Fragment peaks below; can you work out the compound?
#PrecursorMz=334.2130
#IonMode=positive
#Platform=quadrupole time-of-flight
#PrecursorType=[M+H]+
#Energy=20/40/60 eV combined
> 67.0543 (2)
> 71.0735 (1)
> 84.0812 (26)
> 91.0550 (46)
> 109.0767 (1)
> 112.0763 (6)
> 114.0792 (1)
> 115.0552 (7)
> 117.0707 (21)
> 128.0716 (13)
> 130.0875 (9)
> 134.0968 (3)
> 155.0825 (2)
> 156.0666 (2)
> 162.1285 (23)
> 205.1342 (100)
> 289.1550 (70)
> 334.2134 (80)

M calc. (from [M+H]+): 334.2130 - 1.0073 = 333.2057 Da
A 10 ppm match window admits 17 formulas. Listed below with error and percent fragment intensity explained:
C18H27N3O3 +1.4 ppm, 100%
C12H28N7O2P +4.5 ppm, 92%
C14H23N9O +9.5 ppm, 93%
Note: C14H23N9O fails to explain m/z 128.0716, but C18H27N3O3 accounts for it as C6H10NO2+.
Top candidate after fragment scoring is C18H27N3O3 at +1.4 ppm with RDBE 7.
Product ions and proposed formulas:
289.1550 C16H21N2O3+, loss of dimethylamine or ethylamine (C2H7N)
205.1342 C12H17N2O+, loss of C6H11NO2
162.1285 C11H16N+, loss of C7H12N2O3
128.0716 C6H10NO2+, loss of C12H18N2O
117.0707 C9H9+, loss of C9H19N3O3
91.0550 C7H7+, loss of C11H21N3O3; benzyl/tropylium
84.0812 C5H10N+, loss of C13H18N2O3; tetrahydropyridinium (piperidine type)
Record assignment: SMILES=CN(C)CC(Cc1ccccc1)NC(=O)N1CCCC(C(=O)O)C1; formula=C18H27N3O3
